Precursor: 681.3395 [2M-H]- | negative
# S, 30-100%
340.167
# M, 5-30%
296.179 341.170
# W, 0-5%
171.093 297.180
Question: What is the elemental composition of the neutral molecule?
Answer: C19H23N3O3
Question: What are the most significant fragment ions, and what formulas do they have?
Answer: 340.167 C19H22N3O3-; 296.179 C18H22N3O-
Question: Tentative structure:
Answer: Cc1ccc(-c2cc(C(=O)N3CCC(C)(C(=O)O)CC3)n[nH]2)c(C)c1
Question: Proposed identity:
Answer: 1-[5-(2,4-dimethylphenyl)-1H-pyrazole-3-carbonyl]-4-methylpiperidine-4-carboxylic acid
Question: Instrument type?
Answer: Bruker timsTOF Pro 2
Question: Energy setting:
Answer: stepped 20/40/60 eV
Question: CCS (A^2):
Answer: 267.9
